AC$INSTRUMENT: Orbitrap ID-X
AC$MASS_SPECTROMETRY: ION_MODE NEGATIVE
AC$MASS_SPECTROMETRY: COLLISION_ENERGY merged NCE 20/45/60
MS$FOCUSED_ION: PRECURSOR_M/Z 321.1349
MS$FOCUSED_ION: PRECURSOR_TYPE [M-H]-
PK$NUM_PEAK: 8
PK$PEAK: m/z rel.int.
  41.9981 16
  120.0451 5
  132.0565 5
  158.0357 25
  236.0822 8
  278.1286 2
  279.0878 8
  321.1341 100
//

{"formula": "C18H18N4O2", "name": "Takinib", "smiles": "CCCn1c(NC(=O)c2cccc(C(N)=O)c2)nc2ccccc21"}
